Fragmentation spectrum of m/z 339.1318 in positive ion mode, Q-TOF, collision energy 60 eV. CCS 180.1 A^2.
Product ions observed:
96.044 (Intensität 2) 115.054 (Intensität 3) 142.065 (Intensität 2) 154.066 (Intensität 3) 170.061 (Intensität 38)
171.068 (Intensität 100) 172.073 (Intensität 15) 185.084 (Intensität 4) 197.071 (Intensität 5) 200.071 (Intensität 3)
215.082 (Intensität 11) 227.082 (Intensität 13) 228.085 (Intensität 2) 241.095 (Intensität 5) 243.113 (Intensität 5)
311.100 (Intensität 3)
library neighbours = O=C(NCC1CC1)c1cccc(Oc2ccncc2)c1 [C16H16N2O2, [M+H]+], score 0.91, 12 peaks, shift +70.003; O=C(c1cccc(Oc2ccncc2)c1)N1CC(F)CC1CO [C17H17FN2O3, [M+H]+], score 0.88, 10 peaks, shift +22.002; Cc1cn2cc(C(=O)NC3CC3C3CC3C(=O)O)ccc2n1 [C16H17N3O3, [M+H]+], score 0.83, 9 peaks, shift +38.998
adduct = [M+H]+
neutral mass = 338.1242
formula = C17H17F3N2O2
precursor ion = C17H18F3N2O2+
smiles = CCN(CCC(F)(F)F)C(=O)c1cccc(Oc2ccncc2)c1
